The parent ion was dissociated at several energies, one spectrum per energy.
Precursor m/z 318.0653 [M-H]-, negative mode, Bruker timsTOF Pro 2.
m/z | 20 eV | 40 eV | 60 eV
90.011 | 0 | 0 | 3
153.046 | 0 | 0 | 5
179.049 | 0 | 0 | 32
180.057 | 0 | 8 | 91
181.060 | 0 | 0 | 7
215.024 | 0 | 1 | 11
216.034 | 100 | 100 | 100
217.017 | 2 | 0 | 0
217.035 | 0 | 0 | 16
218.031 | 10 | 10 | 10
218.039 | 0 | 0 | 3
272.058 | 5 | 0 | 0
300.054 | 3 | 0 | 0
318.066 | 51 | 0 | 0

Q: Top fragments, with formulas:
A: 216.034 C11H7ClN3-; 180.057 C11H6N3-
Q: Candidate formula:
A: C15H14ClN3O3
Q: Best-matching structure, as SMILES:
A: Cc1cc(Cl)c2ncc(C#N)c(NCC(C)(O)C(=O)O)c2c1
